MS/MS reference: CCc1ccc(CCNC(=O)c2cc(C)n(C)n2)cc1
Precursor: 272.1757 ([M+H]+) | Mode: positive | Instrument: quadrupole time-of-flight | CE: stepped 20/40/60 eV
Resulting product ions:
123.056 <1.000>[C6H7N2O+] 133.102 <0.154>[C10H13+] 272.176 <0.102>[C16H22N3O+] 105.070 <0.076>[C8H9+]
